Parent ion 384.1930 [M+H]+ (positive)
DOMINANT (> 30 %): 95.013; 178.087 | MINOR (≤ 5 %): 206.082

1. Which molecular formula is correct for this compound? C21H25N3O4
2. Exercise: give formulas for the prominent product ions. 206.082 C11H12NO3+; 178.087 C10H12NO2+; 95.013 C5H3O2+
3. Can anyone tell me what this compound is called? N-{[3-(ethylcarbamoyl)phenyl]methyl}-1-(furan-2-carbonyl)piperidine-2-carboxamide
4. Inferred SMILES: C1CCCN(C(=O)c2ccco2)C1C(=O)NCc1cccc(C(=O)NCC)c1
5. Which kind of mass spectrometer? Bruker timsTOF Pro 2
6. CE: 40 eV
7. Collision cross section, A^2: 188.4
